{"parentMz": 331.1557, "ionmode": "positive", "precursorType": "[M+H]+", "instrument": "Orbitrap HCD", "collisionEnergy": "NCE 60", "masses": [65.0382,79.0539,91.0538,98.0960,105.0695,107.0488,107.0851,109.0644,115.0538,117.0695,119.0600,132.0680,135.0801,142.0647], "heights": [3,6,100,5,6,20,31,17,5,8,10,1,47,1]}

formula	C19H23ClN2O
groups	tertiary amine; aniline nitrogen; benzene ring; piperazine; aryl chloride
smiles	c1(N2CCN(Cc3ccccc3OCC)CC2)ccc(Cl)cc1
